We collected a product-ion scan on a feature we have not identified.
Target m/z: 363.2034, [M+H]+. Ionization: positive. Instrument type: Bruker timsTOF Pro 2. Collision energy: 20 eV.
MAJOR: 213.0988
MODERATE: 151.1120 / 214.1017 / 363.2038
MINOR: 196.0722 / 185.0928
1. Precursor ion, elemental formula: C18H27N4O4+
2. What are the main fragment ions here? 213.0988 C8H13N4O3+, 151.1120 C10H15O+
3. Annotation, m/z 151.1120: C10H15O+
4. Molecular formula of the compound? C18H26N4O4
5. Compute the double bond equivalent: 8
6. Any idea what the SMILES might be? COC1COCC1n1cc(C(=O)NC23CC4CC(CC(O)(C4)C2)C3)nn1
